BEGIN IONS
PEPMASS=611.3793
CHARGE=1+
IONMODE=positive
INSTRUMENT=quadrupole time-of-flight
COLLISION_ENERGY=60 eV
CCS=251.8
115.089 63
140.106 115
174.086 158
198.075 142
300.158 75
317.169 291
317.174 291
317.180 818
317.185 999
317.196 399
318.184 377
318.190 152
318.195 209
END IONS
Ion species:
[2M+Na]+
Determine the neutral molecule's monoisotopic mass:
294.1943
Can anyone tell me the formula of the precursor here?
C32H52N4NaO6+
What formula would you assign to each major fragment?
300.158 C16H23NNaO3+, 140.106 C8H14NO+
Annotation, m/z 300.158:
C16H23NNaO3+
Molecular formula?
C16H26N2O3
Index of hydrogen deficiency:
5
Which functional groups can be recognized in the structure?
alcohol, methoxy, urea, benzene ring
SMILES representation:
c1(OC)ccc(CNC(=O)NC(CO)CC(C)C)cc1C
